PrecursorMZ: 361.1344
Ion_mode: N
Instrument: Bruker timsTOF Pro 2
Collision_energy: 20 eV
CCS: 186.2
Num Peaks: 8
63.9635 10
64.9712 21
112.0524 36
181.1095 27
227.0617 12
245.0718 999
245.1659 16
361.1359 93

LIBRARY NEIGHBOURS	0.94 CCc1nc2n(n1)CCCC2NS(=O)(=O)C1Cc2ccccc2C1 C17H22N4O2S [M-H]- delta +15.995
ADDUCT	[M-H]-
NEUTRAL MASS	362.1413
FORMULA	C17H22N4O3S
RDBE	9
NAME	N-[2-(methoxymethyl)-5H,6H,7H,8H-[1,2,4]triazolo[1,5-a]pyridin-8-yl]-2,3-dihydro-1H-indene-2-sulfonamide
SMILES	C1CCC(NS(=O)(=O)C2Cc3ccccc3C2)c2nc(COC)nn21
